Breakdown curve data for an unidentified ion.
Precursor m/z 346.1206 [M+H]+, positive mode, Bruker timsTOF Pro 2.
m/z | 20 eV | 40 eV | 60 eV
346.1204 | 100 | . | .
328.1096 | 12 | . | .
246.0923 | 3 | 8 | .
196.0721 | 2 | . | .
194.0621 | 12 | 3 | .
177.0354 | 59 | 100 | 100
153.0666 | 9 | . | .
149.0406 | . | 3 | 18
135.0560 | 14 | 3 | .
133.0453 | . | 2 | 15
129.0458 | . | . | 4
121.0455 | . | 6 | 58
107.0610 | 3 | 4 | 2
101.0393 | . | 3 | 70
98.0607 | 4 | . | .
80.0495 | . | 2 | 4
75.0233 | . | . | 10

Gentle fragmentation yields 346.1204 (C17H17FN3O4+) as the main ion, while stronger fragmentation makes 177.0354 (C10H6FO2+) the main ion.
Fragments	328.1096 C17H15FN3O3+; 194.0621 C10H9FNO2+; 177.0354 C10H6FO2+; 149.0406 C9H6FO+; 133.0453 C9H6F+; 121.0455 C8H6F+
Formula	C17H16FN3O4
Smiles	Cc1c(C(=O)NC2COCC2Oc2cn[nH]c2)oc2ccc(F)cc12
